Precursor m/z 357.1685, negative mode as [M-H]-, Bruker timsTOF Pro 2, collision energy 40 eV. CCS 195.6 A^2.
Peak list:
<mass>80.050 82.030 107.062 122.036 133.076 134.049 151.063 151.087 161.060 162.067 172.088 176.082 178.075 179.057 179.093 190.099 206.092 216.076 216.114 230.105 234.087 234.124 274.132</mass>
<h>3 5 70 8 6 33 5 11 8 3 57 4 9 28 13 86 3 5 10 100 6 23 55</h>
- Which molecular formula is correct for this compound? C17H22N6O3
- Identify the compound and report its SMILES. CC1Cc2c(C(=O)N3CCN(c4cnn(C)c4)C(=O)C3)n[nH]c2C(C)O1
